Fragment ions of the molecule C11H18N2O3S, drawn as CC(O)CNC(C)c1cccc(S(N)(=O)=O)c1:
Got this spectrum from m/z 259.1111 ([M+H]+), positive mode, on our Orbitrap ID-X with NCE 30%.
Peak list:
58.0650 33; 76.0755 37; 103.0541 7; 104.0620 4; 105.0697 7; 111.0262 2; 120.0807 7; 121.0647 6; 167.0162 10; 184.0428 100
